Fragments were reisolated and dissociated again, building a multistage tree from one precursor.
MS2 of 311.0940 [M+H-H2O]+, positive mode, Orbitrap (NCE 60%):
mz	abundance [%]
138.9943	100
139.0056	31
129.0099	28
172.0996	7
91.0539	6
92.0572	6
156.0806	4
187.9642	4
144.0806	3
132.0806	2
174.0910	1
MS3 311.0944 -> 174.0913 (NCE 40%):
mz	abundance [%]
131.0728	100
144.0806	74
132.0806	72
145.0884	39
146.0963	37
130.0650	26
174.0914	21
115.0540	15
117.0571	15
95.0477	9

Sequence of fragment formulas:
C18H16ClN2O+ -(C7H4ClN)-> C11H12NO+
What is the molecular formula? C18H17ClN2O2
Structure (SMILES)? Cn1cc(C(O)CNC(=O)c2cccc(Cl)c2)c2ccccc21
